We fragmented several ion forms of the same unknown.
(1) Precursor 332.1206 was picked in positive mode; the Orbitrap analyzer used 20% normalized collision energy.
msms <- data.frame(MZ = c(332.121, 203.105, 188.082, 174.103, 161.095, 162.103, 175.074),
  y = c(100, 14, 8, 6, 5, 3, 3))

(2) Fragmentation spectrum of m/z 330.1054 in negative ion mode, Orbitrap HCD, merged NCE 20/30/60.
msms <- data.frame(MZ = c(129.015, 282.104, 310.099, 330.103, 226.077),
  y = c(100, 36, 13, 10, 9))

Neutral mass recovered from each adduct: 331.1133 from 332.1206 as [M+H]+, 331.1127 from 330.1054 as [M-H]-.
1. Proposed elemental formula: C17H15F2N3O2
2. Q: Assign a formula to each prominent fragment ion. from the [M-H]- precursor, 310.099 C17H13FN3O2-, 282.104 C16H13FN3O-
3. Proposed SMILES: CCn1c(NC(=O)COc2ccc(F)cc2F)nc2ccccc21
